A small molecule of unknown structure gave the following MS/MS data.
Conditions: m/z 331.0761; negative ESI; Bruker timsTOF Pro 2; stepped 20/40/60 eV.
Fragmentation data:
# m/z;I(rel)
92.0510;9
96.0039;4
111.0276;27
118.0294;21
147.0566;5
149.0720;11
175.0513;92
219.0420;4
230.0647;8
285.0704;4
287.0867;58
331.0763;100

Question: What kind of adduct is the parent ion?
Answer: [M-H]-
Question: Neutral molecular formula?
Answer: C16H16N2O4S
Question: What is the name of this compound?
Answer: 2-{[3-(4,5-dimethylthiophene-2-amido)phenyl]formamido}acetic acid
Question: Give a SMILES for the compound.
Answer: Cc1cc(C(=O)Nc2cccc(C(=O)NCC(=O)O)c2)sc1C
